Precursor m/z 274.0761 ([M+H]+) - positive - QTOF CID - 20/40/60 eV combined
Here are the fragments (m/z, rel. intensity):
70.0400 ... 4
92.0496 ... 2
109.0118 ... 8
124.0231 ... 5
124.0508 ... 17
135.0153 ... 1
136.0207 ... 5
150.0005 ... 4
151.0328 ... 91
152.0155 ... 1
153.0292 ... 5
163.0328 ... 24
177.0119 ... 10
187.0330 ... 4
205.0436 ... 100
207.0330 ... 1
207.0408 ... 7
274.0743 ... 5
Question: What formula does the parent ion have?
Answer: C12H12N5OS+
Question: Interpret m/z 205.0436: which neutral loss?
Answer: C2H3N3
Question: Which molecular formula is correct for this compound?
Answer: C12H11N5OS
Question: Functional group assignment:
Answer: amide; benzene ring; thiazole
Question: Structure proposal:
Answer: O=C(CCn1cncn1)Nc1nc2ccccc2s1
Question: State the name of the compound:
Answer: N-(1,3-benzothiazol-2-yl)-3-(1H-1,2,4-triazol-1-yl)propanamide
